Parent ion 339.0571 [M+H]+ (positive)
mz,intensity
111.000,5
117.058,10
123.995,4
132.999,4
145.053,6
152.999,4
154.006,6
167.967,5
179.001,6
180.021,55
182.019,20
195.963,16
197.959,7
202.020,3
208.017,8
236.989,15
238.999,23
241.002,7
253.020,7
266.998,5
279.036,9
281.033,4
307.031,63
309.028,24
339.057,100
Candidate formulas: C15H15ClN2O3S (+1.9 ppm), C21H10N2OS (-4.6 ppm), C16H10N4O3S (+7.3 ppm); 124 CHNOPSFCl formulas within 10 ppm. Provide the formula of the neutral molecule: C15H15ClN2O3S. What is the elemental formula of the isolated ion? C15H16ClN2O3S+. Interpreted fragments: 307.031 C14H12ClN2O2S+; 279.036 C13H12ClN2OS+; 253.020 C11H10ClN2OS+; 236.989 C10H6ClN2OS+; 195.963 C8H3ClNOS+. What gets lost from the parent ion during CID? CH4O (methanol) to 307.031. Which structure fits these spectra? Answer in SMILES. C=CCn1c(SC(C)C(=O)OC)nc2ccc(Cl)cc2c1=O. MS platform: Bruker timsTOF Pro 2. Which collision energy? stepped 20/40/60 eV. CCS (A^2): 172.0.
